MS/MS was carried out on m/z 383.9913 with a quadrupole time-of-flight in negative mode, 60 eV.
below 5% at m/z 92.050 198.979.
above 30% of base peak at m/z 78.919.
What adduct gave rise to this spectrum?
[M-H]-
Elemental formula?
C15H16BrNO4S
From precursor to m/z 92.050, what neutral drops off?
C9H9BrO4S
Index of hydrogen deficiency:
8
2D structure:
COc1ccccc1NS(=O)(=O)c1cc(Br)c(C)cc1OC
